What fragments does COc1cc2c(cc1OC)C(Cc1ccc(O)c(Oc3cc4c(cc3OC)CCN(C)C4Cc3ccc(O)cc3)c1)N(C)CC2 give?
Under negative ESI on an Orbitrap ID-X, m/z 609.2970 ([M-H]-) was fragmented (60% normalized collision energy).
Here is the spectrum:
> 30 % | 250.087 [C16H12NO2-] 282.113 [C17H16NO3-]
5–30 % | 106.042 [C7H6O-] 121.029 [C7H5O2-]
